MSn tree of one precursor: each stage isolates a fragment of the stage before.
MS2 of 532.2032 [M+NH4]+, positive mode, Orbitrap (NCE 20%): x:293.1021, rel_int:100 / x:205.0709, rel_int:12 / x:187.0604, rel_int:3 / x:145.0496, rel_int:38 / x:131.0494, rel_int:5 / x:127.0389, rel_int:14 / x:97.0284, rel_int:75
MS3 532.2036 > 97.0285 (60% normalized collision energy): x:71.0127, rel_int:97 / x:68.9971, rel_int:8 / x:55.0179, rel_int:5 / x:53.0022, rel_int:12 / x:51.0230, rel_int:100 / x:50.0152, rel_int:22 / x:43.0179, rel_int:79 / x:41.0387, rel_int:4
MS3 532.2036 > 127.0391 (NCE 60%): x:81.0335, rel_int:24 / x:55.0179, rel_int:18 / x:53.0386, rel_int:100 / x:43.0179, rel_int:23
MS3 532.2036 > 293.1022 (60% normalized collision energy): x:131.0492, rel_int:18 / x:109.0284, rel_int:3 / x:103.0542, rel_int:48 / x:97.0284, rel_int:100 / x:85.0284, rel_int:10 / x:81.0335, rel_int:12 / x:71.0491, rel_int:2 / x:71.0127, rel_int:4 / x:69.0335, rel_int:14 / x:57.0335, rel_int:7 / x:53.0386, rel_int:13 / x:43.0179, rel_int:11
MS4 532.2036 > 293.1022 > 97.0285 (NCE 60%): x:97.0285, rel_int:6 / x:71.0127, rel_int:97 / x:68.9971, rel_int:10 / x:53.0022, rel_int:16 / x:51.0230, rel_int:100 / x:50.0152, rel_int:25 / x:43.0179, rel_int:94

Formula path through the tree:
C23H34NO13+ -(C18H29NO11)-> C5H5O2+
C23H34NO13+ -(C17H27NO10)-> C6H7O3+
C23H34NO13+ -(C8H17NO7)-> C15H17O6+ -(C10H12O4)-> C5H5O2+
- Neutral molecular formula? C23H30O13
- Translate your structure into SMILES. CC(=O)OCC1OC(OC2(CO)OC(CO)C(OC(=O)C=Cc3ccccc3)C2O)C(O)C(O)C1O
